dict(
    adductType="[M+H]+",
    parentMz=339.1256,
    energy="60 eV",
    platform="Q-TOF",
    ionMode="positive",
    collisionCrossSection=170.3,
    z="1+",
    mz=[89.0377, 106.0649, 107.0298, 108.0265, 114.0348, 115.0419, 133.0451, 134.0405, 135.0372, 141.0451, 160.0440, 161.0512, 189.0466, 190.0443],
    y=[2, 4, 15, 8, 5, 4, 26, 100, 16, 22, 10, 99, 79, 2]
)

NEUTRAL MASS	338.1179
PRECURSOR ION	C18H16FN4O2+
FRAGMENTS	189.0466 C10H6FN2O+, 161.0512 C9H6FN2+, 160.0440 C9H5FN2+, 141.0451 C9H5N2+, 108.0265 C6H3FN+, 107.0298 C7H4F+, 106.0649 C7H8N+
FORMULA	C18H15FN4O2
RDBE	13
GROUPS	amide, benzene ring, pyrazole, aryl fluoride
NAME	N-[4-(carbamoylmethyl)phenyl]-3-fluoro-4-(1H-pyrazol-1-yl)benzamide
SMILES	NC(=O)Cc1ccc(NC(=O)c2ccc(-n3cccn3)c(F)c2)cc1
